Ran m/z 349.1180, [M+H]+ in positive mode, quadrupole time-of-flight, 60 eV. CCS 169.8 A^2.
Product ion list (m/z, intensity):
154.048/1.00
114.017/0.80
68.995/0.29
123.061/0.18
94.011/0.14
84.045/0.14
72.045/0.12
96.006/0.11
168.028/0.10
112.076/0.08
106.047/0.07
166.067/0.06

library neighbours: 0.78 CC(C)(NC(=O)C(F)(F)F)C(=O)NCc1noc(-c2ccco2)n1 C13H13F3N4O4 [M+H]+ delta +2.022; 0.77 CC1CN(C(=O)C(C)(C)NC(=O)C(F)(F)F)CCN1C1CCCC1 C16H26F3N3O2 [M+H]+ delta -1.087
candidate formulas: C15H16F4N2O3 (+2.9 ppm), C11H23F2N2O4PS (+6.6 ppm), C8H13F5N8O2 (+7.4 ppm), C13H24F3O3PS (-8.2 ppm), C12H18ClF5N4 (-9.5 ppm); 100 CHNOPSFCl formulas within 10 ppm
formula: C15H16F4N2O3
smiles: CC(C)(NC(=O)C(F)(F)F)C(=O)N1CCOc2cccc(F)c2C1
